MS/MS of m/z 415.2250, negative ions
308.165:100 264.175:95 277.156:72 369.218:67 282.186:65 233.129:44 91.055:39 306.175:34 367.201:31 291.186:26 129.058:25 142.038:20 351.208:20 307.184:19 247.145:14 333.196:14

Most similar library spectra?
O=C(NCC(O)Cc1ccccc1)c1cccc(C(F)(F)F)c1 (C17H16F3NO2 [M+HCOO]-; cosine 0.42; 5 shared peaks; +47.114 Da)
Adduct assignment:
[M+HCOO]-
Which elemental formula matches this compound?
C22H30N2O3
What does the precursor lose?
CH2O2 (formic acid from the adduct) to 369.218
Candidate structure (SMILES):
Cc1ccc(C(=O)NC(C(=O)NCCO)C23CC4CC(CC(C4)C2)C3)cc1
MS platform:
Bruker timsTOF Pro 2
Collision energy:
60 eV
Collision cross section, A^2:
204.7
